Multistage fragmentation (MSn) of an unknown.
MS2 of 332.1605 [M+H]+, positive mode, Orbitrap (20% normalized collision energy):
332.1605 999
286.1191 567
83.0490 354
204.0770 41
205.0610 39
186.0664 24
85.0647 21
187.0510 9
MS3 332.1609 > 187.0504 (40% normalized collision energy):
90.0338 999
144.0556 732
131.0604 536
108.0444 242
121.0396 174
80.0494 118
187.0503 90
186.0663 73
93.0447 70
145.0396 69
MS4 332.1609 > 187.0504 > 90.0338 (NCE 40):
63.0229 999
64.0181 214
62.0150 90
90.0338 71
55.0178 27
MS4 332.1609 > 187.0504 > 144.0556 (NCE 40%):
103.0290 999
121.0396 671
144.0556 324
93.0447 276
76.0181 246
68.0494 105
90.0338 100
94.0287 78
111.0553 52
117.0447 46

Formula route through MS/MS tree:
C17H22N3O4+ -(C7H15NO2)-> C10H7N2O2+ -(C4H3NO2)-> C6H4N+
Q: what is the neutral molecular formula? C17H21N3O4
SMILES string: CCOC1COCCC1NC(=O)c1cccn2c(=O)cc(C)nc12
